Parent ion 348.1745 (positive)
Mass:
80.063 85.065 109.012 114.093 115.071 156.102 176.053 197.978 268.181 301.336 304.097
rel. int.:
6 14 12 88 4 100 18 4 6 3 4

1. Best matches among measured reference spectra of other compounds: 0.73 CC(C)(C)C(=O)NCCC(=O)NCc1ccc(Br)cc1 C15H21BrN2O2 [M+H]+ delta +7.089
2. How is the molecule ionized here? [M+H]+
3. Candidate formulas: C18H25N3O2S (+1.4 ppm), C12H28Cl2FN5O (+5.0 ppm), C12H25ClF3N5O (-7.9 ppm), C16H24F3N3S (+8.4 ppm); 51 CHNOPSFCl formulas within 10 ppm
4. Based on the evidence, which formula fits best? C18H25N3O2S
5. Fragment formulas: 176.053 C10H10NS+, 156.102 C8H14NO2+, 114.093 C6H12NO+, 109.012 C6H5S+, 85.065 C5H9O+
6. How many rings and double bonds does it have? 8
7. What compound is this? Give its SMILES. c1cccc(SCC(C)C#N)c1NC(=O)CCNC(=O)C(C)(C)C
8. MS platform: Bruker timsTOF Pro 2
9. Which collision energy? 40 eV
10. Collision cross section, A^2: 259.5
